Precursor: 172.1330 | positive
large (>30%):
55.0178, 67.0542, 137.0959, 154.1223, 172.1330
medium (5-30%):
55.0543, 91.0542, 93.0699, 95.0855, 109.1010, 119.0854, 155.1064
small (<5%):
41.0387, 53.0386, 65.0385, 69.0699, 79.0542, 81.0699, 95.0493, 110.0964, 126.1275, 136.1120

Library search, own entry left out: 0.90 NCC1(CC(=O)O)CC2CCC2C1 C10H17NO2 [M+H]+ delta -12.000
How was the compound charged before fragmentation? [M+H]+
Elemental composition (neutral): C9H17NO2
Major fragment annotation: 154.1223 C9H16NO+; 137.0959 C9H13O+; 95.0855 C7H11+; 67.0542 C5H7+; 55.0178 C3H3O+
What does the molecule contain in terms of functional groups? carboxylic acid; primary amine
Molecular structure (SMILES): NCC1(CC(=O)O)CCCCC1
Assigned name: gabapentin
Which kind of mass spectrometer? Orbitrap ID-X, MSn scans merged into one pseudo-MS2
Which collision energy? NCE 20/30/40/60 merged
